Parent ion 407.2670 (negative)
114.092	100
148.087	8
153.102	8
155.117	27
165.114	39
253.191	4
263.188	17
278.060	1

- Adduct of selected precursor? [M+HCOO]-
- Candidate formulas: C20H34N4O2 (+1.7 ppm), C18H33F3N4 (+8.5 ppm), C16H30N10 (+9.1 ppm), C25H34N2 (-9.4 ppm); 15 CHNOPSFCl formulas within 10 ppm
- Formula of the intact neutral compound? C20H34N4O2
- Interpret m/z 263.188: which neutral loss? C7H12O3
- Structure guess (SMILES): Cn1cc(C2CN(C(=O)CC(C)(C)C)CC2NC(=O)CC(C)(C)C)cn1
- Substance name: rac-N-[(3R,4S)-1-(3,3-dimethylbutanoyl)-4-(1-methyl-1H-pyrazol-4-yl)pyrrolidin-3-yl]-3,3-dimethylbutanamide
- Instrument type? Bruker timsTOF Pro 2
- Collision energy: 60 eV
- CCS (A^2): 209.2
